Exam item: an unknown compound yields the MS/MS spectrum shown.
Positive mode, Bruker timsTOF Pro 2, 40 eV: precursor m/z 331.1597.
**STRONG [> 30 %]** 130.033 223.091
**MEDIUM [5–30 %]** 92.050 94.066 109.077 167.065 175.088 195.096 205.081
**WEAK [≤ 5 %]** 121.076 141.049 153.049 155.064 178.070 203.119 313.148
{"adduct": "[M+H]+", "formula": "C17H22N4OS", "smiles": "Cc1cccnc1NC(=O)C1CCCN(c2nc(C)c(C)s2)C1", "name": "1-(4,5-dimethyl-1,3-thiazol-2-yl)-N-(3-methylpyridin-2-yl)piperidine-3-carboxamide"}
